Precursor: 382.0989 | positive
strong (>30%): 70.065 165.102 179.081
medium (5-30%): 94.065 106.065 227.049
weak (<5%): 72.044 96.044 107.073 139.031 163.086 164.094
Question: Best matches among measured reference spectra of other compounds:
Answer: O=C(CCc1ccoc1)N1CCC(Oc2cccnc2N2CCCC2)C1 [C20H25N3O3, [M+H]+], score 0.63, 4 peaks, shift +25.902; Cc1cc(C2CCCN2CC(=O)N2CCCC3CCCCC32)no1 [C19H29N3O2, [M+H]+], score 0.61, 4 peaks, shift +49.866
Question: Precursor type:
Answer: [M+H]+
Question: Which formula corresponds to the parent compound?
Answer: C17H20ClN3O3S
Question: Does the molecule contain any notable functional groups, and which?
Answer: lactam; sulfonamide; benzene ring; aryl chloride
Question: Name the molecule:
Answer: N-[2-(4-CHLOROPHENYL)ETHYL]-2-METHYL-1-OXO-1H,2H,3H,4H,5H-PYRROLO[1,2-A][1,4]DIAZEPINE-8-SULFONAMIDE
Question: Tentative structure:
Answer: CN1CCCn2cc(S(=O)(=O)NCCc3ccc(Cl)cc3)cc2C1=O
Question: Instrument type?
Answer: Orbitrap ID-X
Question: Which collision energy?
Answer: 45% (normalized)
